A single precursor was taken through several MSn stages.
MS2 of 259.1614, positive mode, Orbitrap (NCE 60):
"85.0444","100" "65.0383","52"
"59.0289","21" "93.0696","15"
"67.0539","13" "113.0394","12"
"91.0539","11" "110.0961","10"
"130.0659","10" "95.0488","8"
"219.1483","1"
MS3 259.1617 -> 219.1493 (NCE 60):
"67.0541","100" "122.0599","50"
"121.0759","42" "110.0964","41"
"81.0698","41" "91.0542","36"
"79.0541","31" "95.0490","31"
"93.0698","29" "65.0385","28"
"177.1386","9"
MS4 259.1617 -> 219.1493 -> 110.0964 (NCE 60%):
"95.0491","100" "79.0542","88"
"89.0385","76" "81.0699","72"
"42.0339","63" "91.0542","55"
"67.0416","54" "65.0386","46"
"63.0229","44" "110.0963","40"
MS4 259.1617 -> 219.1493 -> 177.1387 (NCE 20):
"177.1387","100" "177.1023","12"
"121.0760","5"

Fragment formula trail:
C13H21F2N2O+ -(F2H2)-> C13H19N2O+ -(C6H7NO)-> C7H12N+
C13H21F2N2O+ -(F2H2)-> C13H19N2O+ -(C2H2O)-> C11H17N2+
Adduct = [M+H]+
Formula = C13H20F2N2O
Smiles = CC(F)(F)C1(C(=O)N2CC3CCCC3(N)C2)CC1
